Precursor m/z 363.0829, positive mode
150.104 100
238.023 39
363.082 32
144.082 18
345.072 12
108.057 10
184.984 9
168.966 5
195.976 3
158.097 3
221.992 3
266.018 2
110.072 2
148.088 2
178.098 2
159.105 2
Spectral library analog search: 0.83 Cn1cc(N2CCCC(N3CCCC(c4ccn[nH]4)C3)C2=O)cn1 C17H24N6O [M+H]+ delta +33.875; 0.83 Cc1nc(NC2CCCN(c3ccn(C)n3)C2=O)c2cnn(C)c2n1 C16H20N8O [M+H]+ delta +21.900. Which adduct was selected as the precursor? [M+H]+. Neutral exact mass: 362.0742. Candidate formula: C16H19BrN4O. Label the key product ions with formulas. 345.072 C16H18BrN4+, 238.023 C11H13BrN+, 150.104 C8H12N3+, 144.082 C10H10N+, 108.057 C5H6N3+. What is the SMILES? c1(N2CCCC(Nc3ccc(Br)c(C)c3)C2=O)cnn(C)c1. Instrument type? Bruker timsTOF Pro 2. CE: stepped 20/40/60 eV. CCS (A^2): 183.3.
